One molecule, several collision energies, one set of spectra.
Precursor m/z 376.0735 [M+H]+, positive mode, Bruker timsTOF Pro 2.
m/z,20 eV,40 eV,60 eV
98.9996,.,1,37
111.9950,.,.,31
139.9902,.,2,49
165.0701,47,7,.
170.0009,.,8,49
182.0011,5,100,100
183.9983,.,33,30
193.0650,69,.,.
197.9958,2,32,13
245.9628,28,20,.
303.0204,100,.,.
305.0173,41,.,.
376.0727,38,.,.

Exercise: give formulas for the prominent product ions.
303.0204 C11H12ClN2O4S+; 245.9628 C8H5ClNO4S+; 170.0009 C7H5ClNO2+; 139.9902 C6H3ClNO+; 111.9950 C5H3ClN+; 98.9996 C5H4Cl+
Top-ranked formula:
C14H18ClN3O5S
Structure, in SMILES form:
CCNC(=O)CN(CC)S(=O)(=O)c1cc2c(cc1Cl)NC(=O)CO2
